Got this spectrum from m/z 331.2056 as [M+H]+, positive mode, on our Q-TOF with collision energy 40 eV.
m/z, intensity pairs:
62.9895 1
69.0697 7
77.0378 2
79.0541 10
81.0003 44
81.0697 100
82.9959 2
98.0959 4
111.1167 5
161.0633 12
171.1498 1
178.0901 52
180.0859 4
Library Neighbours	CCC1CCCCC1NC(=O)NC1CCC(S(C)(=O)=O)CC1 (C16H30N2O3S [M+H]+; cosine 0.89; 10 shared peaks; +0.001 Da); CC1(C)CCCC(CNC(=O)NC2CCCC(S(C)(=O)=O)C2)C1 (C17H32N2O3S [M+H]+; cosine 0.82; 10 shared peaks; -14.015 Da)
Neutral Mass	330.1977
Formula	C16H30N2O3S
Fragments	178.0901 C7H16NO2S+; 81.0697 C6H9+; 81.0003 CH5O2S+
Smiles	CC1CCC(NC(=O)NC2CCC(S(C)(=O)=O)CC2)CC1C
Name	3-(3,4-dimethylcyclohexyl)-1-[(1s,4s)-4-methanesulfonylcyclohexyl]urea
